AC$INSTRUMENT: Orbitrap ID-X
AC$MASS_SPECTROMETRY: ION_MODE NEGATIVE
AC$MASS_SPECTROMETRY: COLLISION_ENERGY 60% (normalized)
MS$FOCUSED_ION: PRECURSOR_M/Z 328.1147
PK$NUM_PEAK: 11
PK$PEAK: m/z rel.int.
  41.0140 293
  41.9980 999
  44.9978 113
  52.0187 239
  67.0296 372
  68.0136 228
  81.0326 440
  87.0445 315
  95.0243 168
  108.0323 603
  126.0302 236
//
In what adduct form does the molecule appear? [M-H]-. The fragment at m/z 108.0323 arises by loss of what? C8H14NO6. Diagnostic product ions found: 41.9980 = cyanate. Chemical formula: C13H19N3O7. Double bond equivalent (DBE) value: 6. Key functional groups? ester; alcohol; pyrimidine. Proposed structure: CC(C)C(=O)OCC1OC(n2ccc(NO)nc2=O)C(O)C1O.
